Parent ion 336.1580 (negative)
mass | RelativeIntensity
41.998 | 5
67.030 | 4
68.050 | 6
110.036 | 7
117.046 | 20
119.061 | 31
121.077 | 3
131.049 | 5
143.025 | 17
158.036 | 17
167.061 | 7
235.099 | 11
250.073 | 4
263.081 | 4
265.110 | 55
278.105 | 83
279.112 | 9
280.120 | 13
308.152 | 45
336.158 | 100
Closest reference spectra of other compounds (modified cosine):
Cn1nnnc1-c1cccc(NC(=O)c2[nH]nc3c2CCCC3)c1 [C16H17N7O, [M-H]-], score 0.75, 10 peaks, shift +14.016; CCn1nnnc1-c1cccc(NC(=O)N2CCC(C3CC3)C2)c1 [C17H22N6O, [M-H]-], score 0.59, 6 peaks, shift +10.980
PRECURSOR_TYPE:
[M-H]-
What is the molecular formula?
C17H19N7O
Informative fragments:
41.998 = cyanate
Determine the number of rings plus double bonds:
12
Top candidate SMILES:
CCn1nnnc1-c1cccc(NC(=O)c2cnc3n2CCCC3)c1
Which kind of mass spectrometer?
Orbitrap ID-X, MSn scans merged into one pseudo-MS2
Which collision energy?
merged NCE 20/30/40/45/60
